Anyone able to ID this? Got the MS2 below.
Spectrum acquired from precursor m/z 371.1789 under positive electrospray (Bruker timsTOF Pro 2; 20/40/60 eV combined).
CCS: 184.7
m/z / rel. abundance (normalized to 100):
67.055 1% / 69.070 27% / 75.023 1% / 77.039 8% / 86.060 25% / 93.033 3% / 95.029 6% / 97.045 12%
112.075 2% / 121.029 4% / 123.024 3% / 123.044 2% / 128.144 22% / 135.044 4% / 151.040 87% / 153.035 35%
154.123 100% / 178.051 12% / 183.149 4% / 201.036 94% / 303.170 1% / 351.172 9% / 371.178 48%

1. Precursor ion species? [M+H]+
2. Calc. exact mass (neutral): 370.1704
3. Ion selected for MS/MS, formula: C18H25F2N2O4+
4. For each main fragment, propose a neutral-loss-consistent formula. 201.036 C9H7F2O3+, 154.123 C9H16NO+, 69.070 C5H9+
5. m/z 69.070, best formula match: C5H9+
6. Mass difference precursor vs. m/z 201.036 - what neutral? C9H18N2O
7. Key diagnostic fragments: 135.044 = methylenedioxybenzyl or methoxybenzoyl; 77.039 = phenyl
8. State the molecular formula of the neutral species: C18H24F2N2O4
9. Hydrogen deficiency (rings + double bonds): 7
10. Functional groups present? urea; benzene ring
11. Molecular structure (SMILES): O1COc2cc(OC(F)F)c(CNC(=O)N(CC3CCC3)C(C)C)cc21
